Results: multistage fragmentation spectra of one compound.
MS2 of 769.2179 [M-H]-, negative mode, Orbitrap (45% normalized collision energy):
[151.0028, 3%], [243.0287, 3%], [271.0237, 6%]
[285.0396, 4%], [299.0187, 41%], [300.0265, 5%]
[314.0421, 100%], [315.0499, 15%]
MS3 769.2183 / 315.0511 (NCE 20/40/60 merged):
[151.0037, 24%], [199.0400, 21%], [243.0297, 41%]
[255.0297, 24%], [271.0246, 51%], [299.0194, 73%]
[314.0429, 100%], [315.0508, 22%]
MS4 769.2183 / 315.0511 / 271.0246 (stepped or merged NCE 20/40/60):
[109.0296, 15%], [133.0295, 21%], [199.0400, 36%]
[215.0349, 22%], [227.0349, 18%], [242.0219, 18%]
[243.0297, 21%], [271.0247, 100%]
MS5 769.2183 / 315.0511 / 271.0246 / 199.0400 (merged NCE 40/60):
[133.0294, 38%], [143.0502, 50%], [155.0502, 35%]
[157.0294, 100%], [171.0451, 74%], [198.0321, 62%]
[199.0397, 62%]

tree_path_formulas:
C34H41O20-, minus C18H30O13 gives C16H11O7-, minus C2H4O gives C14H7O6-
Q: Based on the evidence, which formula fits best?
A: C34H42O20
Q: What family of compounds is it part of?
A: Phenylpropanoids and polyketides > Flavonoids > Flavonoid glycosides
Q: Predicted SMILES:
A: COc1cc(-c2oc3cc(O)cc(O)c3c(=O)c2OC2OC(COC3OC(C)C(O)C(O)C3O)C(O)C(O)C2OC2OC(C)C(O)C(O)C2O)ccc1O
Q: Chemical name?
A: Typhaneoside
